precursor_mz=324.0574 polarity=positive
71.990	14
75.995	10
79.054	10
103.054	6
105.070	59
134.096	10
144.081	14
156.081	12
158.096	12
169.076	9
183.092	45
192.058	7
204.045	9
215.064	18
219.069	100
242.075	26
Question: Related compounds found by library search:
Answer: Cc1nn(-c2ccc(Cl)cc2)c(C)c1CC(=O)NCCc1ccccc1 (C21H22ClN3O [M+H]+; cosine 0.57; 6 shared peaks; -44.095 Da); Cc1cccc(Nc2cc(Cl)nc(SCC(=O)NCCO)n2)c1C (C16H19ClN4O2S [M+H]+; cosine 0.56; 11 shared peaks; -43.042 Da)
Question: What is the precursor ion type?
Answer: [M+H]+
Question: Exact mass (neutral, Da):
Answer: 323.0495
Question: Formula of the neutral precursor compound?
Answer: C14H14ClN3O2S
Question: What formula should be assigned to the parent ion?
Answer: C14H15ClN3O2S+
Question: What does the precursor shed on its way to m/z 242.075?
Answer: CH3ClO2
Question: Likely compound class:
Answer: Thioethers / Aryl thioethers
Question: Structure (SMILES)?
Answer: Cc1cccc(Nc2cc(Cl)nc(SCC(=O)O)n2)c1C
Question: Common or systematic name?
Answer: Pirinixic acid
Question: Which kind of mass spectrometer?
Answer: Orbitrap ID-X
Question: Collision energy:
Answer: 60% (normalized)
